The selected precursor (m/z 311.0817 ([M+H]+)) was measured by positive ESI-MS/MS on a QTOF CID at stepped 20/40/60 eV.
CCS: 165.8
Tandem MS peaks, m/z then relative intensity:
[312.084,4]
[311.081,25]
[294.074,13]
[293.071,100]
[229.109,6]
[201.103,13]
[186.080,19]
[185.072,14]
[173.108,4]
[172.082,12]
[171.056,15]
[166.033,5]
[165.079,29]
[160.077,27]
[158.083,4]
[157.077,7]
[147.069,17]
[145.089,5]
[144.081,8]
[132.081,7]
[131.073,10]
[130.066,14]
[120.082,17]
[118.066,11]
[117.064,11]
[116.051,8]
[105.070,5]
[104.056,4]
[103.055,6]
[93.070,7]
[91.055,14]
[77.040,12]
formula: C12H14N4O4S
smiles: Cc1cc(NS(=O)(=O)c2cnnn2C)c(C(=O)O)cc1C
